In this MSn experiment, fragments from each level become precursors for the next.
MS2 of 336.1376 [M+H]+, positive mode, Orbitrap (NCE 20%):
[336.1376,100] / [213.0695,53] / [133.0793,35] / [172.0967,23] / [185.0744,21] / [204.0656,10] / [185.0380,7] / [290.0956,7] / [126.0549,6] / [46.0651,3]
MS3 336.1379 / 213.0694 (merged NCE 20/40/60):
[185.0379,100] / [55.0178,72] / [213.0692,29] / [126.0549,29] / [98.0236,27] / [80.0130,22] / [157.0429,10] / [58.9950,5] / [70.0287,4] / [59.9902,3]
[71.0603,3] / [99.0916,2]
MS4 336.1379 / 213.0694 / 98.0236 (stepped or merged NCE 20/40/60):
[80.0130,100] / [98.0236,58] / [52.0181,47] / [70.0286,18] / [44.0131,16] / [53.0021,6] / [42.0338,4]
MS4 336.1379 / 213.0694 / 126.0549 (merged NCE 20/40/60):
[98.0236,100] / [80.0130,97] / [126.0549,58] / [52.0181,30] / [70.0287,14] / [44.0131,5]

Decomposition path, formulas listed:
C16H22N3O3S+, minus C7H9NO gives C9H13N2O2S+, minus C5H9NS gives C4H4NO2+
C16H22N3O3S+, minus C7H9NO gives C9H13N2O2S+, minus C3H5NS gives C6H8NO2+
{"formula": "C16H21N3O3S", "smiles": "CCN=C1SC(C(=O)Nc2ccccc2OC)CC(=O)N1CC", "name": "3-ethyl-2-(ethylimino)-N-(2-methoxyphenyl)-4-oxo-1,3-thiazinane-6-carboxamide"}
